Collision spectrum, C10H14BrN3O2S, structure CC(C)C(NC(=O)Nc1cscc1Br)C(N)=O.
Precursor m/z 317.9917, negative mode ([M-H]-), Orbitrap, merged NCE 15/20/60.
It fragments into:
#peak_mz	relative abundance [%]	Annotation
41.9981	23	CNO-
78.9183	12	Br-
98.0117	8	C3H2N2O2-
141.0664	100	C6H9N2O2-
175.9168	2	C4H3BrNS-
317.9913	3	C10H13BrN3O2S-
